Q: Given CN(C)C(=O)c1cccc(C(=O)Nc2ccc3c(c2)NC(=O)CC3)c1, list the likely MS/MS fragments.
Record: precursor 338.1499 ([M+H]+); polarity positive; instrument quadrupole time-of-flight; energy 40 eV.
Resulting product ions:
STRONG, above 30% of base peak: 176.0711 [C10H10NO2+],223.0872 [C14H11N2O+],237.0663 [C14H9N2O2+],293.0927 [C17H13N2O3+]
MEDIUM, 5-30%: 122.0605 [C7H8NO+],133.0288 [C8H5O2+],148.0763 [C9H10NO+],196.0763 [C13H10NO+],219.0564 [C14H7N2O+],239.0820 [C14H11N2O2+],251.0820 [C15H11N2O2+],265.0979 [C16H13N2O2+]
CCS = 174.2
